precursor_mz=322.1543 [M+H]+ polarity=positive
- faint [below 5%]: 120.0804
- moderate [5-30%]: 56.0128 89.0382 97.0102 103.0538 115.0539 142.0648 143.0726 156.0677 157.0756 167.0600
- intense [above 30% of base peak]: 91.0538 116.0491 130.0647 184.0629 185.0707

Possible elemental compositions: C19H19N3O2 (-2.2 ppm), C8H21F2N5O6 (+3.2 ppm), C12H24F4NO2P (-3.3 ppm), C13H24ClF4NO (-3.8 ppm), C12H24FN5S2 (+4.1 ppm); 16 CHNOPSFCl formulas within 5 ppm. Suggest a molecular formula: C19H19N3O2. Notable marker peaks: 91.0538 = benzyl/tropylium. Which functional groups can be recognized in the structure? alcohol; secondary amine; benzene ring; pyrimidine. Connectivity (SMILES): OC(CNCc1cccc(Oc2ncccn2)c1)c1ccccc1. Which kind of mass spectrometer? Orbitrap ID-X. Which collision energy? 60% (normalized).
